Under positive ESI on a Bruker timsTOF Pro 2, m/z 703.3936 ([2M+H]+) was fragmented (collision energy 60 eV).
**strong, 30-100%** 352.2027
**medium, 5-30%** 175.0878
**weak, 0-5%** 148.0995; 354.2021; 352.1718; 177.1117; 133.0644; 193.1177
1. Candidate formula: C21H25N3O2
2. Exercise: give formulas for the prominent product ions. 352.2027 C21H26N3O2+; 175.0878 C10H11N2O+
3. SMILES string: COc1ccccc1C1(CNC(=O)c2ccc(N3CCCC3)nc2)CC1
